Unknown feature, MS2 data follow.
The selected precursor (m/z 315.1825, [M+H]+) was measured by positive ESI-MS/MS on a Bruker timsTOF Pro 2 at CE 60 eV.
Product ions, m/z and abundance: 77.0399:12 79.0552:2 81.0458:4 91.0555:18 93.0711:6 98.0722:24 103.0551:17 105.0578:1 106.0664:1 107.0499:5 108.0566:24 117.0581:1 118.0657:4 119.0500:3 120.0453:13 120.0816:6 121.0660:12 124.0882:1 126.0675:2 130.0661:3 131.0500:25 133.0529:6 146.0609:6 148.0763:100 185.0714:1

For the [M+H]+ case the neutral comes to 315.1825 - 1.0073 = 314.1752 Da.
Formula: C17H22N4O2, +3.0 ppm, RDBE 9 (one of 28 candidates at 10 ppm).
Main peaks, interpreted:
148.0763 C9H10NO+, loss of C8H13N3O
131.0500 C9H7O+, loss of C8H16N4O
120.0453 C7H6NO+, loss of C10H17N3O
108.0566 C5H6N3+, loss of C12H17NO2
103.0551 C8H7+, loss of C9H16N4O2
98.0722 C4H8N3+, loss of C13H15NO2
91.0555 C7H7+, loss of C10H16N4O2; benzyl/tropylium
Substructures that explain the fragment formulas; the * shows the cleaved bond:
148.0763 *C1NCCOc2ccccc21
98.0722 *Nc1cc(C)n(*)n1
The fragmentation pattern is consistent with Cc1cc(NC(=O)C2NCCOc3ccccc32)nn1C(C)C, formula C17H22N4O2.
